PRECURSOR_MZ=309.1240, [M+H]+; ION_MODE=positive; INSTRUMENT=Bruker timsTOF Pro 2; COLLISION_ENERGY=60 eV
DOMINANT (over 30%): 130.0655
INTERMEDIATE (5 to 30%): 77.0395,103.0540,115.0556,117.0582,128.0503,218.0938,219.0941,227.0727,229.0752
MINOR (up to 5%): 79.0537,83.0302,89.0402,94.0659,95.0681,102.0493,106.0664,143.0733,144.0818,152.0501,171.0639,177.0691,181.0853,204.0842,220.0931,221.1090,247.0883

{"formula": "C18H16N2O3", "smiles": "O=C(O)Cc1cccc(NC(=O)Cc2c[nH]c3ccccc23)c1"}
